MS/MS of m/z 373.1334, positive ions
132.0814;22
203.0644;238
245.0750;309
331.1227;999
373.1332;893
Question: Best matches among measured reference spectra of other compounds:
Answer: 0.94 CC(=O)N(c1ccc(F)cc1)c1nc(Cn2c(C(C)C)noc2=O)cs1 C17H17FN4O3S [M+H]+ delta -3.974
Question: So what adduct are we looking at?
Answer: [M+H]+
Question: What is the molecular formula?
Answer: C18H20N4O3S
Question: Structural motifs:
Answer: amide, benzene ring, thiazole
Question: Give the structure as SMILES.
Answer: CC(C)c1noc(=O)n1Cc1csc(N(C(C)=O)c2ccc(C)cc2)n1
Question: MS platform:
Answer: Bruker timsTOF Pro 2
Question: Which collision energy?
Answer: 20 eV
Question: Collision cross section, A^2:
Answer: 185.0
